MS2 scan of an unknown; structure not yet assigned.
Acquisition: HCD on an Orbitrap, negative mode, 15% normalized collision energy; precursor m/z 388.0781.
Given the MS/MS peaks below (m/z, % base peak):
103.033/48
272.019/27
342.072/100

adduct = [M+HCOO]-
neutral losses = CH2O2 (formic acid from the adduct) to 342.072
formula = C14H15F2N3O3S
smiles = N1(C)C(=O)C(CC(=O)Nc2ccc(OC(F)F)cc2)SC1=NC
